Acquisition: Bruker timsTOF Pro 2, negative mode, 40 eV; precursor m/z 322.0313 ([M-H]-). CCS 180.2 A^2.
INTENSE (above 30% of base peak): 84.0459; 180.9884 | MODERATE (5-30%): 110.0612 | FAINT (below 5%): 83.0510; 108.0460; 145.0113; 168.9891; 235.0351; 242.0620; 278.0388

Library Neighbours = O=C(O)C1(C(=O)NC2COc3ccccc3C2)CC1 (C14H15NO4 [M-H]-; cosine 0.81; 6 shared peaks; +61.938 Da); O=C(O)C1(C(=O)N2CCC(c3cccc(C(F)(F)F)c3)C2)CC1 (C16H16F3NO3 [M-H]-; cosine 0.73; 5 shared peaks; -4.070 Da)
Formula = C15H14ClNO3S
Fragments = 180.9884 C9H6ClS-; 110.0612 C6H8NO-; 84.0459 C4H6NO-
Smiles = Cc1c(CNC(=O)C2(C(=O)O)CC2)sc2ccc(Cl)cc12
